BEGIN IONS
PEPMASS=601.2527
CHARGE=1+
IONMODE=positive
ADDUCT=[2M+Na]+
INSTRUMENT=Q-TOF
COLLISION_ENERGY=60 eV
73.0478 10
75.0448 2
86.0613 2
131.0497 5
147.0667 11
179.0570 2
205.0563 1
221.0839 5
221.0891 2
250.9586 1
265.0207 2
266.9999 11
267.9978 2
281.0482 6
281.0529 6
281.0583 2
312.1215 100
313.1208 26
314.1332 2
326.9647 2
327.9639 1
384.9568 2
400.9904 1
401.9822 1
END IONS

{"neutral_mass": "289.1314", "formula": "C16H19NO4", "rdbe": "8", "smiles": "O=C(Cc1coc2ccccc12)N1CCOCC1CCO"}
